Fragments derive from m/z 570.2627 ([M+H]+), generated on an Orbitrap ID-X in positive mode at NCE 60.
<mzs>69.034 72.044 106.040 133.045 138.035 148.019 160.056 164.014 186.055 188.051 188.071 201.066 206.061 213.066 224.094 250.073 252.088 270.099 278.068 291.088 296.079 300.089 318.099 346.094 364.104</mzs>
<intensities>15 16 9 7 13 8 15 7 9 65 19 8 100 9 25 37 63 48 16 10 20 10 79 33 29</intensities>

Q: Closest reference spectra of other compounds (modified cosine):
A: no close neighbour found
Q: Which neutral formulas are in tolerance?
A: C20H37F2N9O6S (-0.2 ppm), C31H32FN7O3 (+0.6 ppm), C23H42ClF2N7OS2 (+0.9 ppm), C34H31N7O2 (+2.6 ppm); 197 CHNOPSFCl formulas within 5 ppm
Q: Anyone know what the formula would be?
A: C31H32FN7O3
Q: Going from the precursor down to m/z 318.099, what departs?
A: C14H21FN2O
Q: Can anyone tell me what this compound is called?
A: CDK9-IN-8
Q: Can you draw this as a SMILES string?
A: CN(C)C(=O)c1cc2cnc(Nc3ccc(NC(=O)C4(C(=O)Nc5ccc(F)cc5)CC4)cc3)nc2n1C1CCCC1
